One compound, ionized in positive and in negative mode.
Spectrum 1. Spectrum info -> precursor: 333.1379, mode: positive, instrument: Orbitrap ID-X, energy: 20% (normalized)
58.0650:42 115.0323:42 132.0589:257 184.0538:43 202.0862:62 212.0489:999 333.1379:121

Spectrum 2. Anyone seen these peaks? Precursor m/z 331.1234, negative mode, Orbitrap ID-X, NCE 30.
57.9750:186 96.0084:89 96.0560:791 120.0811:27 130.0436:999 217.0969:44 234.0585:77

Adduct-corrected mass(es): 332.1306 from 333.1379 as [M+H]+; 332.1307 from 331.1234 as [M-H]-.
Elemental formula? C16H20N4O2S. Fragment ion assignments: from the [M-H]- precursor, 234.0585 C12H12NO2S-, 57.9750 CNS-. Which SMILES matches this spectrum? CC(C)=NNC1=NC(=O)C(CC(=O)Nc2cc(C)cc(C)c2)S1.
